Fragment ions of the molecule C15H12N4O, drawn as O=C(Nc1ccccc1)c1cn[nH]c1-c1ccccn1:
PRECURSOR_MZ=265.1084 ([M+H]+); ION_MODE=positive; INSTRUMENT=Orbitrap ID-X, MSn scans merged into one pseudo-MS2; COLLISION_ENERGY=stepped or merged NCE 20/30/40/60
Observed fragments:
(63.0228 : 9.9)
(78.0338 : 3.8)
(89.0385 : 33.3)
(90.0338 : 3.3)
(95.0490 : 3.4)
(96.0443 : 15.8)
(105.0446 : 6.5)
(116.0494 : 27.3)
(134.0600 : 5.3)
(172.0506 : 100.0)
(247.0980 : 8.1)
(265.1086 : 5.3)
